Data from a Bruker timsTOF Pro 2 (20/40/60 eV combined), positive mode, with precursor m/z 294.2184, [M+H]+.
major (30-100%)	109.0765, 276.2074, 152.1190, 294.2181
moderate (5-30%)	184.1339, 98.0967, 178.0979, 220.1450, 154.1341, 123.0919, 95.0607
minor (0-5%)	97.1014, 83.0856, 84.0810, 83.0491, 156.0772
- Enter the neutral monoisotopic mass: 293.2103
- Formula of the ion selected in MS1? C16H28N3O2+
- Can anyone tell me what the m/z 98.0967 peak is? C6H12N+
- Which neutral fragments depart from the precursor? H2O (water) to 276.2074
- Elemental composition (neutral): C16H27N3O2
- Functional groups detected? amide, alcohol, pyrazole
- Proposed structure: O=C(CC(O)CC(C)(C)C)N1CCCc2c(cnn2C)C1
